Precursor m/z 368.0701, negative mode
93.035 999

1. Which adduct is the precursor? [M-H]-
2. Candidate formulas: C20H16ClNO4 (+1.6 ppm), C14H11N9O2S (+4.7 ppm), C13H12F5N3O4 (+7.0 ppm); 137 CHNOPSFCl formulas within 10 ppm
3. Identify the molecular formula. C20H16ClNO4
4. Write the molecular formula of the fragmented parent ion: C20H15ClNO4-
5. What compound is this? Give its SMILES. O=C(NC1COc2c(Cl)cccc21)c1occc1COc1ccccc1
6. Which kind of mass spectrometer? Bruker timsTOF Pro 2
7. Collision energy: 60 eV
8. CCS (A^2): 187.3
